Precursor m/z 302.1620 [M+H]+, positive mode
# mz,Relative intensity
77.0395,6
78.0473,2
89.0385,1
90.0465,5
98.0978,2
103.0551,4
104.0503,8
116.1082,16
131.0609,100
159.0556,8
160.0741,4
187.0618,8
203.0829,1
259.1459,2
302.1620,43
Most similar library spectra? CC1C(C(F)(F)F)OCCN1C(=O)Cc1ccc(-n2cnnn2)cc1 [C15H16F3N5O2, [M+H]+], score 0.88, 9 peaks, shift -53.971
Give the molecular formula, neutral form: C15H19N5O2
Which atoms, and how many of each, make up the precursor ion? C15H20N5O2+
Major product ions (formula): 187.0618 C9H7N4O+; 116.1082 C6H14NO+; 104.0503 C7H6N+; 90.0465 C7H6+; 77.0395 C6H5+
How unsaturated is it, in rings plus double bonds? 9
Structure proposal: CC1(C)CN(C(=O)Cc2ccc(-n3cnnn3)cc2)CCO1
Which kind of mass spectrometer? Bruker timsTOF Pro 2
CE: stepped 20/40/60 eV
CCS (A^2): 257.3
